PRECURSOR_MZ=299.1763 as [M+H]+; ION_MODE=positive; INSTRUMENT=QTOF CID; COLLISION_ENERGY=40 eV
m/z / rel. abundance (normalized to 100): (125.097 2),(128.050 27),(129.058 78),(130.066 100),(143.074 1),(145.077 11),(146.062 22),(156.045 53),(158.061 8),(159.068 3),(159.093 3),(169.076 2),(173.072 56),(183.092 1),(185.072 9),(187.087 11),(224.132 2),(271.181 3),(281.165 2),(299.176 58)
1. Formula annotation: C18H22N2O2
2. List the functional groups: amide, benzene ring, pyridine
3. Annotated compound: N-[(4-ethyloxan-4-yl)methyl]quinoline-4-carboxamide
4. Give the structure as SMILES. CCC1(CNC(=O)c2ccnc3ccccc23)CCOCC1
